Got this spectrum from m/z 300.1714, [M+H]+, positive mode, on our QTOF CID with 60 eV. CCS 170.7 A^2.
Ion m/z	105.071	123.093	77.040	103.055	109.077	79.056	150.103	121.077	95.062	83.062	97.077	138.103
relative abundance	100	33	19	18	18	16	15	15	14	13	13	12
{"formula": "C17H21N3O2", "smiles": "Cc1ccccc1CC(=O)NC1CCOC1c1nccn1C"}
